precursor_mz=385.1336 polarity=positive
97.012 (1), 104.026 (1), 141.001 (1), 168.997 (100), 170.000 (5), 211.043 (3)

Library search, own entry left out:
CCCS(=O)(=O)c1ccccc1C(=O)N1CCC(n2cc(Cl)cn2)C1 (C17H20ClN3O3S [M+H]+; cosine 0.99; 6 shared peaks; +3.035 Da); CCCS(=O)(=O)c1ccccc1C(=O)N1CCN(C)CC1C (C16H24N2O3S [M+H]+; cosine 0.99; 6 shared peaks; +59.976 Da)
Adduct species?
[M+H]+
neutral_monoisotopic_mass:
384.1256
What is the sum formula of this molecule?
C19H20N4O3S
Assign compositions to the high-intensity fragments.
168.997 C7H5O3S+
2D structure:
CCCS(=O)(=O)c1ccccc1C(=O)Nc1cccc(-c2ncn(C)n2)c1
Instrument:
Bruker timsTOF Pro 2
Energy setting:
40 eV
CCS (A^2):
184.9
